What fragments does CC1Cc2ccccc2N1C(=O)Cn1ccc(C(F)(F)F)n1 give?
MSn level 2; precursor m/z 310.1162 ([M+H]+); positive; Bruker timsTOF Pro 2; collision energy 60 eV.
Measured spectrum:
mid (5 to 30%): m/z 79.0293,91.0545,99.0355,106.0654,115.0544,116.0503,127.0542,129.0698,146.0968
high (over 30%): m/z 101.0200,117.0577,118.0653,128.0594,130.0657,131.0732,149.0327
Collision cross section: 168.5
